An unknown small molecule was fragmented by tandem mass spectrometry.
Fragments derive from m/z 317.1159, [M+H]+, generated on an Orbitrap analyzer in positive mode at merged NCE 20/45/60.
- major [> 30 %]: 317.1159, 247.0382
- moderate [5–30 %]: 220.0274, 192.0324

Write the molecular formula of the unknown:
C16H17ClN4O
Structure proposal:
CC(C)CCn1cnc2c(cnn2-c2cccc(Cl)c2)c1=O
